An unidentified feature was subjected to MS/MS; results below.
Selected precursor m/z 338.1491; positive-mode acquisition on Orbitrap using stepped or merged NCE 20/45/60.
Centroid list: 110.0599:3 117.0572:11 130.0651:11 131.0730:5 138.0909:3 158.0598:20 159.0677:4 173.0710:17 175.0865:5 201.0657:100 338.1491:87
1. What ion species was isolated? [M+H]+
2. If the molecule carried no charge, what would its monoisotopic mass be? 337.1426
3. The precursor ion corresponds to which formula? C19H20N3O3+
4. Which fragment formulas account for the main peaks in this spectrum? 201.0657 C11H9N2O2+; 173.0710 C10H9N2O+; 158.0598 C10H8NO+
5. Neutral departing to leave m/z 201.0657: C8H11NO
6. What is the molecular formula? C19H19N3O3
7. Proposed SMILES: CCOc1ccccc1NC(=O)NCc1ccc(-c2ccco2)nc1
